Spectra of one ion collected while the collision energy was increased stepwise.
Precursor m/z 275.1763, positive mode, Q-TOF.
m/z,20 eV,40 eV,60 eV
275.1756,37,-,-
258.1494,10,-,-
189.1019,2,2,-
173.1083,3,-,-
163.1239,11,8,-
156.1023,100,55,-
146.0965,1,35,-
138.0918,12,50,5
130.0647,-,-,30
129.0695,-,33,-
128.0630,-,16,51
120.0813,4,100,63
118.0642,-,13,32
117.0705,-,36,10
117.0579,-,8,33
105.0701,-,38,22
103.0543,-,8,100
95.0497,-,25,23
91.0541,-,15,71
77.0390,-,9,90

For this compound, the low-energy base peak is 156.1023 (C8H14NO2+) and the high-energy base peak is 103.0543 (C8H7+).
{"adduct": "[M+H]+", "fragments": "258.1494 C16H20NO2+, 163.1239 C10H15N2+, 156.1023 C8H14NO2+, 146.0965 C10H12N+, 138.0918 C8H12NO+, 130.0647 C9H8N+, 129.0695 C10H9+, 128.0630 C10H8+", "formula": "C16H22N2O2", "smiles": "O=C(C(O)C1CCC1)N1CCNC(c2ccccc2)C1"}
